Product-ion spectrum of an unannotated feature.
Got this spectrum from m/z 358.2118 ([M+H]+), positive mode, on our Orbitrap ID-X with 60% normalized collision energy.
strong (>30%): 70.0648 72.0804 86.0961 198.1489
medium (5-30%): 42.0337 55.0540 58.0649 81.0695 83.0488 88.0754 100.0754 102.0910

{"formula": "C20H27N3O3", "smiles": "Cc1ccccc1-c1noc(C(C)N2CCOCC3(CCOCC3)C2)n1"}
